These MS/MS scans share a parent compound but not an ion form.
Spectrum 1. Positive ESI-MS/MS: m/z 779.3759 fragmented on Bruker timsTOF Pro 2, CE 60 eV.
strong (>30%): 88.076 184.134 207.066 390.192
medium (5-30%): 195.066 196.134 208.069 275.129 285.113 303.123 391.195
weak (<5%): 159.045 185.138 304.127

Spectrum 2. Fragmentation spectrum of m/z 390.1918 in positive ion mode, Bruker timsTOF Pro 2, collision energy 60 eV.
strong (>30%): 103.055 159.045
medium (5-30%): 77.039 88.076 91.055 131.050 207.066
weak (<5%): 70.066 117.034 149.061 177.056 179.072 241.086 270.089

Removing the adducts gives 389.1843 from 779.3759 as [2M+H]+; 389.1845 from 390.1918 as [M+H]+.
State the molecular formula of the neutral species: C21H27NO6
Assign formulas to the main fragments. from the [M+H]+ precursor, 207.066 C11H11O4+; 159.045 C10H7O2+; 131.050 C9H7O+; 103.055 C8H7+; 91.055 C7H7+
Annotated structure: COc1c(C)c2c(c(O)c1CC=C(C)CCC(=O)N1CC(C)(O)C1)C(=O)OC2
